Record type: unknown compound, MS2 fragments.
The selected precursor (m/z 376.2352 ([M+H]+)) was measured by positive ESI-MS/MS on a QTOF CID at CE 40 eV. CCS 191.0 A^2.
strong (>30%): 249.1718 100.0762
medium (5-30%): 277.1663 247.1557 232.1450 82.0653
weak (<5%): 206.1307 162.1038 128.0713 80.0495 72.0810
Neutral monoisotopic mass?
375.2270
Q: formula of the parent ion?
C19H30N5O3+
What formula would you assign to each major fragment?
277.1663 C14H21N4O2+; 249.1718 C13H21N4O+; 247.1557 C13H19N4O+; 232.1450 C13H18N3O+; 100.0762 C5H10NO+; 82.0653 C5H8N+
Which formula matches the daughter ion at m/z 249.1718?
C13H21N4O+
Loss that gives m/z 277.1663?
C5H9NO
Empirical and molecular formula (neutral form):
C19H29N5O3
Unsaturation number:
8
Substructure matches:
amide; secondary amine; piperidine; morpholine; pyrimidine
Please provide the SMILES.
CC1OCCNC1C(=O)N1CCC(c2nccc(N3CCOCC3)n2)CC1
